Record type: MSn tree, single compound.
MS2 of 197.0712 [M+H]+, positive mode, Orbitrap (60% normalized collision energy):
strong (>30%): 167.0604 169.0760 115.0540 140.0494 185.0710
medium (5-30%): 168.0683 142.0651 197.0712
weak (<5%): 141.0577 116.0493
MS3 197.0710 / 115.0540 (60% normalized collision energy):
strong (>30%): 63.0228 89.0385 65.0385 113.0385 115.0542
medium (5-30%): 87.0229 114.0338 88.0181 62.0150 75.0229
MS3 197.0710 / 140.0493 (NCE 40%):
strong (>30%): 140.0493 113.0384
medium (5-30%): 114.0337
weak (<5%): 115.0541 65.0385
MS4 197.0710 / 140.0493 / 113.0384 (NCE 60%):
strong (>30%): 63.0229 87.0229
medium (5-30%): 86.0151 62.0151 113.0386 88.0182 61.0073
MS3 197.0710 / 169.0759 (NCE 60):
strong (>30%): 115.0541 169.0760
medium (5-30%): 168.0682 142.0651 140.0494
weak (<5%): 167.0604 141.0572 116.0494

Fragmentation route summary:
C12H9N2O+, minus C2H3NO gives C10H6N+, minus CHN gives C9H5+
C12H9N2O+, minus CO gives C11H9N2+
{"formula": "C12H8N2O", "class": "Alkaloids and derivatives / Harmala alkaloids", "name": "9H-pyrido[3,4-b]indole-1-carbaldehyde", "smiles": "O=Cc1nccc2c1[nH]c1ccccc12", "main_family": "Simaroubaceae"}
